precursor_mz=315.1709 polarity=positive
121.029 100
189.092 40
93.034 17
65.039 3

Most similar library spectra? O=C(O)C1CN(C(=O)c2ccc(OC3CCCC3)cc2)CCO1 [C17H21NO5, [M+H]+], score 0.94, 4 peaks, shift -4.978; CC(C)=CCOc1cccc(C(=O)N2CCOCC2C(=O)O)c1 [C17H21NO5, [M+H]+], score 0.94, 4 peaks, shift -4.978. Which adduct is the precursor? [M+H]+. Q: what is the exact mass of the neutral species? 314.1630. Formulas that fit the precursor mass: C9H24FN6O3P (+1.5 ppm), C18H22N2O3 (+1.8 ppm), C9H27N6O2PS (-5.6 ppm), C18H22F4 (-6.8 ppm), C13H28F2N2S2 (-8.2 ppm); 36 CHNOPSFCl formulas within 10 ppm. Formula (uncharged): C18H22N2O3. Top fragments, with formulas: 189.092 C12H13O2+, 121.029 C7H5O2+, 93.034 C6H5O+, 65.039 C5H5+. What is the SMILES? Cc1cc(CN(C)C(=O)c2ccc(OC3CCCC3)cc2)no1. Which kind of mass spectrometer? Bruker timsTOF Pro 2. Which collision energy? stepped 20/40/60 eV. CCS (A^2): 181.2.
